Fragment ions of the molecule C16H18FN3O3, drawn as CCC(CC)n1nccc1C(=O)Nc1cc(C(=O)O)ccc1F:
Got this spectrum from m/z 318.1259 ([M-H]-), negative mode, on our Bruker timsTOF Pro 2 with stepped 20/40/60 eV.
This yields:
<peaks>
89.0276 : 37 [C6H3N-]
90.0352 : 28 [C6H4N-]
91.0194 : 26 [C6H3O-]
183.0442 : 60
254.1303 : 999 [C15H16N3O-]
298.1205 : 502 [C16H16N3O3-]
</peaks>
CCS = 174.2
